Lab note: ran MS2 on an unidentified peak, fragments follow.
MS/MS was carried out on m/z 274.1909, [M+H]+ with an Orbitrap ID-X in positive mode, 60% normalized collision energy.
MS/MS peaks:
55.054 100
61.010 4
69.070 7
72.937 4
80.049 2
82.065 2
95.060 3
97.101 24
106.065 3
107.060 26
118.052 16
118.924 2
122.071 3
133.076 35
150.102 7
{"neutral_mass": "273.1841", "precursor_ion": "C16H24N3O+", "formula": "C16H23N3O", "groups": "amide, pyrimidine", "smiles": "CC1(C)CCC(C(=O)NC2(c3ncccn3)CCC2)C1"}
